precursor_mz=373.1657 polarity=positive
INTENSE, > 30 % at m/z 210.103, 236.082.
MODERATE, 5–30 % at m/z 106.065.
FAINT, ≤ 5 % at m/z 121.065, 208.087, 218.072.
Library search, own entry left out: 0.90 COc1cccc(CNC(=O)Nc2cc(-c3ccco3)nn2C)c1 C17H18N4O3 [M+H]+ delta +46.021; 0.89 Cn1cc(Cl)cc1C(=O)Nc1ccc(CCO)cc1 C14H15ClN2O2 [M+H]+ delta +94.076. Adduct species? [M+H]+. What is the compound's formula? C22H20N4O2. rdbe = 15. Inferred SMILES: COc1ccc(CNC(=O)Nc2ccccc2-c2cn3ccccc3n2)cc1. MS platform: Orbitrap ID-X. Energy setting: NCE 15/20/60 merged.
